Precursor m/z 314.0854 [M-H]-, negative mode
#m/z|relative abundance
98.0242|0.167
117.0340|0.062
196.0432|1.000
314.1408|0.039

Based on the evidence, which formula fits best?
C17H17NO3S
Product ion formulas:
196.0432 C9H10NO2S-; 117.0340 C8H5O-; 98.0242 C4H4NO2-
SMILES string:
c1cc(CC(=O)NCC(C)(O)c2cc3ccccc3o2)cs1
Instrument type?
Orbitrap ID-X
Which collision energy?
20% (normalized)
